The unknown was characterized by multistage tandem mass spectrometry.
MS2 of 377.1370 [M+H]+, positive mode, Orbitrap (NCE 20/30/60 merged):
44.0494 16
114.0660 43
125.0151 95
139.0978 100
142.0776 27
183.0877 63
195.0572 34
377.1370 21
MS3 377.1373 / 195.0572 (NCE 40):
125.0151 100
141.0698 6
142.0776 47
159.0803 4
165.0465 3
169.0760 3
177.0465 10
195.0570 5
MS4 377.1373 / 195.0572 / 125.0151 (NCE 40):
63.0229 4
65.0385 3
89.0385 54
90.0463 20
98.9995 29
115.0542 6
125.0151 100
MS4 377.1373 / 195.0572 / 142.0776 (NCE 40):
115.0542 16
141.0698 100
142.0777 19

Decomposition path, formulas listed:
C18H22ClN4O3+, minus C7H10N4O2 gives C11H12ClO+, minus C4H6O gives C7H6Cl+
C18H22ClN4O3+, minus C7H10N4O2 gives C11H12ClO+, minus ClH2O gives C11H10+
{"formula": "C18H21ClN4O3", "smiles": "Cc1nnc2n1CC(C(=O)O)N(C(=O)CC(C)Cc1ccc(Cl)cc1)C2", "name": "7-[4-(4-chlorophenyl)-3-methylbutanoyl]-3-methyl-5H,6H,7H,8H-[1,2,4]triazolo[4,3-a]pyrazine-6-carboxylic acid"}
